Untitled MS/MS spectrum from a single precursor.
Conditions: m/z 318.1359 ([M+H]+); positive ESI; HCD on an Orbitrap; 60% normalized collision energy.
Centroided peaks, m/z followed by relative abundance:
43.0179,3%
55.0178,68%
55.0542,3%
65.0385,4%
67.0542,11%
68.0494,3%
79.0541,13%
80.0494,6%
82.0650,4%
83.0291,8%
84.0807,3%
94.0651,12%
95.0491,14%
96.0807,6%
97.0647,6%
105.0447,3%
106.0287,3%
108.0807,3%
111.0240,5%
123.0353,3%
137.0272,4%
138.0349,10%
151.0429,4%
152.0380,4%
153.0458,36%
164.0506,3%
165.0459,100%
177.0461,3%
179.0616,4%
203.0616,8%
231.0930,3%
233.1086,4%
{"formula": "C15H16FN5O2", "smiles": "OC1(Cn2ccnn2)CCN(c2nc3c(F)cccc3o2)CC1"}
